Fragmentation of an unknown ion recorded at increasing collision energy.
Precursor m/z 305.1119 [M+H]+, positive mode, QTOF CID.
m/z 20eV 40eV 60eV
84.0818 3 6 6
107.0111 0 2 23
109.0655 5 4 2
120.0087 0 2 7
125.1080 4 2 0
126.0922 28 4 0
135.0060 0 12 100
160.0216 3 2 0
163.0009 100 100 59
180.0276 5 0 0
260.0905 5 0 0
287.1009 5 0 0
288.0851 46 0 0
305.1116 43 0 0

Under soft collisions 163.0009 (C6H2F3O2+) leads; under hard collisions 135.0060 (C5H2F3O+) leads.
1. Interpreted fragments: 288.0851 C13H13F3NO3+, 163.0009 C6H2F3O2+, 135.0060 C5H2F3O+, 126.0922 C7H12NO+, 107.0111 C4H2F3+
2. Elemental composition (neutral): C13H15F3N2O3
3. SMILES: CC1(C)NC(=O)CCC1NC(=O)c1ccoc1C(F)(F)F
